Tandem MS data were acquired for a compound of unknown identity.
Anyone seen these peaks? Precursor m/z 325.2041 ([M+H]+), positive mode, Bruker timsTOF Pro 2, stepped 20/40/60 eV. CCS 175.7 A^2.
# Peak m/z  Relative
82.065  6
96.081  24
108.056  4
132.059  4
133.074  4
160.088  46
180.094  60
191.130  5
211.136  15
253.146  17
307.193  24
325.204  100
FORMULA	C16H25FN4O2
SMILES	CC(C)C(O)CC(=O)N(C)CC1CC(F)CN1c1ccncn1
